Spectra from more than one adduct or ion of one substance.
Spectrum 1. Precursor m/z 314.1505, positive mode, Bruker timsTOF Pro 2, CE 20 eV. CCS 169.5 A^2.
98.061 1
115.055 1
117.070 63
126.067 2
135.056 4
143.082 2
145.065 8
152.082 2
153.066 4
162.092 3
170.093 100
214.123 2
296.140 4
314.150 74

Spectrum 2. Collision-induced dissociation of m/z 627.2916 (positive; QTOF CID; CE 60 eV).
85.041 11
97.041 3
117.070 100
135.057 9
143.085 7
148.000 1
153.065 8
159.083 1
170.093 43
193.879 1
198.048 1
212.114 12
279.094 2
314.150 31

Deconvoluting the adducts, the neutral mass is 313.1432 from 314.1505 as [M+H]+, 313.1422 from 627.2916 as [2M+H]+.
Formula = C17H19N3O3
Fragments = from the [2M+H]+ precursor, 314.150 C17H20N3O3+; 170.093 C7H12N3O2+; 135.057 C7H7N2O+; 117.070 C9H9+; 85.041 C3H5N2O+
Smiles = O=C(NC1COCC1Oc1cn[nH]c1)C1Cc2ccccc2C1
